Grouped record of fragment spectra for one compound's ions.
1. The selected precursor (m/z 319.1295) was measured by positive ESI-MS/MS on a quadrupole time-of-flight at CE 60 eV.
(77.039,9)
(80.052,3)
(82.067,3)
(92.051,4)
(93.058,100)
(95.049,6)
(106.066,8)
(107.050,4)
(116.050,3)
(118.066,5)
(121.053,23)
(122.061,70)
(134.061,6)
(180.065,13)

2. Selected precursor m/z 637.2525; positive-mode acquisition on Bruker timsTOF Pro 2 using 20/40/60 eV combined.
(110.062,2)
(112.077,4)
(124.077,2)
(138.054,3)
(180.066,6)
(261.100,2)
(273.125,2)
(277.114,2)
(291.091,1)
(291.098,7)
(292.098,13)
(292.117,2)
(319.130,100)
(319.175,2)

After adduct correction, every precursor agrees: 318.1222 from 319.1295 as [M+H]+; 318.1226 from 637.2525 as [2M+H]+.
formula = C16H18N2O5
fragments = from the [2M+H]+ precursor, 319.130 C16H19N2O5+, 291.098 C14H15N2O5+, 180.066 C9H10NO3+, 138.054 C7H8NO2+, 112.077 C6H10NO+
smiles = Cc1cc(OCC(=O)O)ccc1NC(=O)Cc1c(C)noc1C
